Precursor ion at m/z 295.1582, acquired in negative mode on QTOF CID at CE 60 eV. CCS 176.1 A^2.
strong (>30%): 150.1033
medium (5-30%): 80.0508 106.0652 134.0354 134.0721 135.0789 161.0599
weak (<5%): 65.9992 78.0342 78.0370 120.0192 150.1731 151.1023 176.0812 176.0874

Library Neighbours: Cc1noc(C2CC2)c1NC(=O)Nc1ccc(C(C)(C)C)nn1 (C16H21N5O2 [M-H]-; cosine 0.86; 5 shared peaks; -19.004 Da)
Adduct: [M-H]-
Neutral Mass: 296.1649
Candidate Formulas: C16H25ClN2O (-0.2 ppm), C14H21FN4O2 (+2.1 ppm), C14H29FOS2 (+3.7 ppm), C14H30ClO2P (-5.8 ppm), C17H20N4O (+6.0 ppm); 17 CHNOPSFCl formulas within 10 ppm
Formula: C14H21FN4O2
Fragments: 150.1033 C8H12N3-; 134.0721 C7H8N3-; 134.0354 C6H4N3O-; 106.0652 C7H8N-; 80.0508 C5H6N-
Name: N-(6-tert-butylpyridazin-3-yl)-3-fluoro-3-(hydroxymethyl)pyrrolidine-1-carboxamide
Smiles: CC(C)(C)c1ccc(NC(=O)N2CCC(F)(CO)C2)nn1
